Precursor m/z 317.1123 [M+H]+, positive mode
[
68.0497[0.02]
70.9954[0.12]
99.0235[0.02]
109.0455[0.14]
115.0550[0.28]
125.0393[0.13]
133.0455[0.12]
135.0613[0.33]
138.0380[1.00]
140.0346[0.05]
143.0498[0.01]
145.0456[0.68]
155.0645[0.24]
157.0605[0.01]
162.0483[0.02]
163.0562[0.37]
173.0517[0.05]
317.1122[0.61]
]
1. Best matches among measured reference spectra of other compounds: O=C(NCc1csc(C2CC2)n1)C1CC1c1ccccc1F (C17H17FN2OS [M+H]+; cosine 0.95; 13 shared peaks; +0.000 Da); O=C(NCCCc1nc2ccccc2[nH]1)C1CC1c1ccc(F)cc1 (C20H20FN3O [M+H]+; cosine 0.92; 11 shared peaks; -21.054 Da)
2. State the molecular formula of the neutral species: C17H17FN2OS
3. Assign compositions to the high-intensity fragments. 163.0562 C10H8FO+, 145.0456 C10H6F+, 135.0613 C9H8F+
4. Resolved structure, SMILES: c1(F)ccc(C2CC2C(=O)NCc2csc(C3CC3)n2)cc1
5. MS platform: Bruker timsTOF Pro 2
6. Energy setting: stepped 20/40/60 eV
7. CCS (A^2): 179.4
